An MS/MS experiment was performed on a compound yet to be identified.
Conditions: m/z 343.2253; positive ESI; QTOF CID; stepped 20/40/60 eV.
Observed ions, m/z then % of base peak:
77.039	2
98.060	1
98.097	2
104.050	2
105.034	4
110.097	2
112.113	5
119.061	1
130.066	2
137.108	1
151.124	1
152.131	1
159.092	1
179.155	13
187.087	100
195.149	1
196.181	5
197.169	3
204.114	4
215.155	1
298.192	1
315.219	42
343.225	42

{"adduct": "[M+H]+", "neutral_mass": "342.2168", "precursor_ion": "C18H27N6O+", "fragments": "179.155 C11H19N2+; 112.113 C7H14N+; 105.034 C7H5O+", "diagnostic_ions": "77.039 = phenyl", "formula": "C18H26N6O", "rdbe": "9", "groups": "amide; primary amine; benzene ring; piperidine", "name": "1-[2-(aminomethyl)-3-methylpiperidin-1-yl]-4-(5-phenyl-2H-1,2,3,4-tetrazol-2-yl)butan-1-one", "smiles": "C(CCn1nnc(-c2ccccc2)n1)C(=O)N1CCCC(C)C1CN"}
